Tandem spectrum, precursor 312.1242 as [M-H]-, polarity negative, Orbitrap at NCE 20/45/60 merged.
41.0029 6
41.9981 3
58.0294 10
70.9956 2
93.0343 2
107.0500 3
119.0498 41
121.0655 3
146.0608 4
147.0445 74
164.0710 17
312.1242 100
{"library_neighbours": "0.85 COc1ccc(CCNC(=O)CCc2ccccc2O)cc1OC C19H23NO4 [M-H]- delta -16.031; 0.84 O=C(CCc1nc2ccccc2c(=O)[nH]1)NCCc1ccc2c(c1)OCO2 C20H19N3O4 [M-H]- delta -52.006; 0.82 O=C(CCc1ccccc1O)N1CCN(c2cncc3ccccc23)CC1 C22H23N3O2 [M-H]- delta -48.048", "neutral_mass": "313.1314", "candidate_formulas": "C18H19NO4 (+0.2 ppm), C16H21F2NOS (+0.9 ppm), C15H20FNO5 (-3.4 ppm), C13H19F4NO3 (+4.4 ppm), C13H28ClNOS2 (+4.4 ppm); 18 CHNOPSFCl formulas within 5 ppm", "formula": "C18H19NO4", "fragments": "164.0710 C9H10NO2-; 147.0445 C9H7O2-; 119.0498 C8H7O-; 58.0294 C2H4NO-; 41.0029 C2HO-", "diagnostic_ions": "41.9981 = cyanate", "smiles": "O=C(NCCc1ccc2c(c1)OCO2)c1ccccc1CCO"}
